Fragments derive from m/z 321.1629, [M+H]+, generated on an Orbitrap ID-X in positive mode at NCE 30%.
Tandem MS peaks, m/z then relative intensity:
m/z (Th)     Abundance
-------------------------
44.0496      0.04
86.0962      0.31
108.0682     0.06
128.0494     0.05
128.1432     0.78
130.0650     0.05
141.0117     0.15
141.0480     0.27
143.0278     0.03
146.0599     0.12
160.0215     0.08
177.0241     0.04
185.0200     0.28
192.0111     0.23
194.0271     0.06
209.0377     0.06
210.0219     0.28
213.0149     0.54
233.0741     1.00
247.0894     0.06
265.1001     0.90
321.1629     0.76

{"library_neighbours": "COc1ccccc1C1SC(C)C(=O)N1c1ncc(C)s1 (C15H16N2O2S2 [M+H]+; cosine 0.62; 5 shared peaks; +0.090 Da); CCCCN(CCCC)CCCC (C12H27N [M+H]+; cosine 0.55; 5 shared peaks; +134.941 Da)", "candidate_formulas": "C17H24N2O2S (-0.7 ppm), C15H26FO4P (+1.1 ppm), C15H18F2N6 (-1.5 ppm), C12H25ClN6S (+2.0 ppm), C14H25FN2O3S (-4.3 ppm); 15 CHNOPSFCl formulas within 5 ppm", "formula": "C17H24N2O2S", "precursor_ion": "C17H25N2O2S+", "neutral_losses": "C4H8 (butene) to 265.1001", "smiles": "CCCCN(CCCC)S(=O)(=O)c1cccc2cccnc12"}
